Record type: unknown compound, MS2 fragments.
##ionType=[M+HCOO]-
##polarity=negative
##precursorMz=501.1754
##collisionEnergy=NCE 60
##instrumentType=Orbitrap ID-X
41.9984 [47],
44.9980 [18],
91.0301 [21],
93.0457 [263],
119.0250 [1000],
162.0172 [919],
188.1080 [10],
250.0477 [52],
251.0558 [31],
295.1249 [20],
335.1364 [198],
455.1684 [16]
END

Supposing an [M+HCOO]- ion, M works out to 501.1754 - 44.9982 = 456.1772 Da.
There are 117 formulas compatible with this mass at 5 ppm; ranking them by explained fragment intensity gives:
C24H23F3N4O2 -0.2 ppm, 100%
C22H20N10O2 +0.3 ppm, 100%
C19H29N4O7P -0.4 ppm, 100%
C15H25F4N8O2P -0.5 ppm, 100%
C24H23F3N4O2 and C22H20N10O2 tie on the fragments. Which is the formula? C24H23F3N4O2 (-0.2 ppm, RDBE 14).
Fragments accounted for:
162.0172 C6H3F3NO-, loss of C19H21N3O3
119.0250 C6H3N2O-, loss of C19H21F3N2O3
93.0457 C5H5N2-, loss of C20H19F3N2O4
41.9984 CNO-, loss of C24H24F3N3O3; cyanate
Suggested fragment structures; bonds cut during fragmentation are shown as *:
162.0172 *Oc1ccc(C(F)(F)F)cn1
119.0250 *C(=O)Nc1cccnc1
93.0457 *Nc1cccnc1
Into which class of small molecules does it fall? Organoheterocyclic compounds > Piperidines > Benzylpiperidines
These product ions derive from O=C(Nc1cccnc1)N1CCC(Cc2cccc(Oc3ccc(C(F)(F)F)cn3)c2)CC1, molecular formula C24H23F3N4O2.
